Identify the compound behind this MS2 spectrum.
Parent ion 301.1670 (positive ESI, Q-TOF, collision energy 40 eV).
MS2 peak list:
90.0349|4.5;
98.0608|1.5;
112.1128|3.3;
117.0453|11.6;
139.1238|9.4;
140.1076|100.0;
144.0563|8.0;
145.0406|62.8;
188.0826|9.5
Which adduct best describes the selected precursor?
[M+H]+
So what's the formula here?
C16H20N4O2
Substructures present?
amide; lactam; benzene ring; pyrazole
Connectivity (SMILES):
c12[nH]ncc1cccc2C(=O)NCCN1CCCCCC1=O
Compound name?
N-[2-(2-oxoazepan-1-yl)ethyl]-1H-indazole-7-carboxamide
